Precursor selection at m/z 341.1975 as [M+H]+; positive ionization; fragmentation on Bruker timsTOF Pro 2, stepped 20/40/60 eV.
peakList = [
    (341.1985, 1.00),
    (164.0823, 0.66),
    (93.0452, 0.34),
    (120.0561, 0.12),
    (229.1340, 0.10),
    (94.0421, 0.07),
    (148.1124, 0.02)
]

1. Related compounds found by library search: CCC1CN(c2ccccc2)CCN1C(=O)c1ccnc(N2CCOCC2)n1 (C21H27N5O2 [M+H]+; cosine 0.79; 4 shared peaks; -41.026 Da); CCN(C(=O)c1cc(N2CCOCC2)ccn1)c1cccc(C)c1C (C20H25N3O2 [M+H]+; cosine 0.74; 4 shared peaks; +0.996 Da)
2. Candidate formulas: C11H26ClFN8O (0.0 ppm), C19H24N4O2 (+0.9 ppm), C15H29FO7 (+1.4 ppm), C12H21FN10O (+5.4 ppm), C11H25FN6O5 (+9.3 ppm); 38 CHNOPSFCl formulas within 10 ppm
3. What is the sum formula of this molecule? C19H24N4O2
4. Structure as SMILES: CC(C)c1cccc(N(C)C(=O)c2ccnc(N3CCOCC3)n2)c1
